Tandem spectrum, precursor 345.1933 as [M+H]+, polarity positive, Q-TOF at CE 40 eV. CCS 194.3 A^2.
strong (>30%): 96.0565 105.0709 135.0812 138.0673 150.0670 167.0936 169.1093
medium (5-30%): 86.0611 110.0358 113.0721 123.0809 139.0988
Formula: C18H24N4O3
Fragments: 169.1093 C7H13N4O+; 167.0936 C7H11N4O+; 150.0670 C7H8N3O+; 138.0673 C6H8N3O+; 135.0812 C9H11O+; 105.0709 C8H9+; 96.0565 C4H6N3+; 86.0611 C4H8NO+
Smiles: Cc1cc(C)cc(OCCC(=O)Nc2cnn(CC(=O)N(C)C)c2)c1
